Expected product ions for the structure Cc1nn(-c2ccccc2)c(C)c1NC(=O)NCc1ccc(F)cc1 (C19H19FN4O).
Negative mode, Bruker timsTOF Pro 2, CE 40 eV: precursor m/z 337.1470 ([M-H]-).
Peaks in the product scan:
116.0506;3 [C8H6N-] 121.0307;5 130.0541;100 [C8H6N2-] 186.1041;7 [C11H12N3-]
Ion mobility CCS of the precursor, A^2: 189.0
